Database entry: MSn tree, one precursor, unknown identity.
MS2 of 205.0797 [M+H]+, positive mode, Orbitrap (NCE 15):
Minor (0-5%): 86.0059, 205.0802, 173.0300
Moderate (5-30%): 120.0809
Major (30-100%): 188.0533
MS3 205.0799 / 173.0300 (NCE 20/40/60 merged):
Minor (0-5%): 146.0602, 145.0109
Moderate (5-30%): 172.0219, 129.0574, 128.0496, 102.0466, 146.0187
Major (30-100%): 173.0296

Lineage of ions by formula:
C11H13N2S+, minus CH6N gives C10H7NS+
formula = C11H12N2S
smiles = C(c1ccccc1)C(N)c1nccs1
name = (S)-2-phenyl-1-(thiazol-2-yl)ethanamine
